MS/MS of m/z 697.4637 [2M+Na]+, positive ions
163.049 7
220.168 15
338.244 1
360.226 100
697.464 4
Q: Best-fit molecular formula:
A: C18H31N3O3
Q: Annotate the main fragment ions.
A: 360.226 C18H31N3NaO3+; 220.168 C12H23NNaO+; 163.049 C6H8N2NaO2+
Q: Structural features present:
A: lactam, urea
Q: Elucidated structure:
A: CC1CCC(N(CC2CCCO2)C(=O)NC2CCN(C)C2=O)CC1
Q: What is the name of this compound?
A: 3-(1-methyl-2-oxopyrrolidin-3-yl)-1-(4-methylcyclohexyl)-1-[(oxolan-2-yl)methyl]urea
Q: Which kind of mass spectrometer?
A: Bruker timsTOF Pro 2
Q: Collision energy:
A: stepped 20/40/60 eV
Q: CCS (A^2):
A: 267.5
